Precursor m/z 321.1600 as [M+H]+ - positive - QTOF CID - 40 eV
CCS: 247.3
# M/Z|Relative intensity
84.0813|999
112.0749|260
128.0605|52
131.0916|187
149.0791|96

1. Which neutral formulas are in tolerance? C12H21F5N2O2 (+1.3 ppm), C17H21FN2O3 (-2.8 ppm), C12H21FN4O5 (+9.8 ppm); 36 CHNOPSFCl formulas within 10 ppm
2. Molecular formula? C17H21FN2O3
3. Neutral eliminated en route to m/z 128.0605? C7H14FN2O3
4. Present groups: carboxylic acid, urea, benzene ring, piperidine, aryl fluoride
5. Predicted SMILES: O=C(O)C1CCCN(C(=O)NC2CC(c3cccc(F)c3)C2)C1
